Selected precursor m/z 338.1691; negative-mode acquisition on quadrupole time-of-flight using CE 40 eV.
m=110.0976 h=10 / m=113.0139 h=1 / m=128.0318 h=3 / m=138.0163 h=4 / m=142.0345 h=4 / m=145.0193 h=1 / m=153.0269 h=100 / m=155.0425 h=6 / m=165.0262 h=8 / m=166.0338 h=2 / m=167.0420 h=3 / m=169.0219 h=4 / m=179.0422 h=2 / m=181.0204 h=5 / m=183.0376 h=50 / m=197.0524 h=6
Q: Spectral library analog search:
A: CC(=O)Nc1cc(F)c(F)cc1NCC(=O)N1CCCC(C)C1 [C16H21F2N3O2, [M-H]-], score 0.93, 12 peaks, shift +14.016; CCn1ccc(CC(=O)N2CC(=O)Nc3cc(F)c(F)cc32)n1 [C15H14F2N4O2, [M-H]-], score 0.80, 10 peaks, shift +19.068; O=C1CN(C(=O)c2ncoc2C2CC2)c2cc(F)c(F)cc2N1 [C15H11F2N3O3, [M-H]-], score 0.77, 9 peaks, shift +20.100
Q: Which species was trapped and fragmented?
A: [M-H]-
Q: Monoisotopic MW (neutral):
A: 339.1758
Q: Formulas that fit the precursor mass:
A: C10H23F2N9S (-0.4 ppm), C20H25N3S (-1.6 ppm), C17H23F2N3O2 (+1.6 ppm), C19H30ClNS (-7.0 ppm), C15H31FNO2PS (-9.8 ppm); 32 CHNOPSFCl formulas within 10 ppm
Q: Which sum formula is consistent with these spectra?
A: C17H23F2N3O2
Q: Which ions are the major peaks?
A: 183.0376 C8H5F2N2O-; 169.0219 C7H3F2N2O-; 165.0262 C8H3F2N2-; 155.0425 C7H5F2N2-; 153.0269 C7H3F2N2-; 142.0345 C6H4F2N2-; 138.0163 C7H2F2N-; 110.0976 C7H12N-
Q: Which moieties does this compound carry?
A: amide; aniline nitrogen; benzene ring; piperidine; aryl fluoride
Q: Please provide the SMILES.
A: CC(=O)Nc1cc(F)c(F)cc1NCC(=O)N1C(C)CCCC1C
